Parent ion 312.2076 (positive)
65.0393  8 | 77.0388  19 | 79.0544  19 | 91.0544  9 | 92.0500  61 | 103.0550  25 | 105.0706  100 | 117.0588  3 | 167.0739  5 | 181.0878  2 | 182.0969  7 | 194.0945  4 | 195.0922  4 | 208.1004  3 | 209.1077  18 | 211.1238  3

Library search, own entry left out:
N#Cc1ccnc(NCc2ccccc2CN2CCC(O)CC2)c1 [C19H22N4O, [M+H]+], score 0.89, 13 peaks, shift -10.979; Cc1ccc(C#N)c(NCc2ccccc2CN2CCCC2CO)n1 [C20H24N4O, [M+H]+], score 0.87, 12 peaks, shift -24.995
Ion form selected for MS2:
[M+H]+
Give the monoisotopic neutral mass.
311.1998
What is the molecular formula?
C19H25N3O
Precursor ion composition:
C19H26N3O+
Exercise: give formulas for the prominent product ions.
105.0706 C8H9+; 103.0550 C8H7+; 92.0500 C6H6N+; 79.0544 C6H7+; 77.0388 C6H5+
Anyone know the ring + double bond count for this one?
9
Write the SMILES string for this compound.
Cc1cccc(NCc2ccccc2CN2CCC(O)CC2)n1
Which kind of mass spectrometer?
Bruker timsTOF Pro 2
CE:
60 eV
Collision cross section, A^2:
171.7
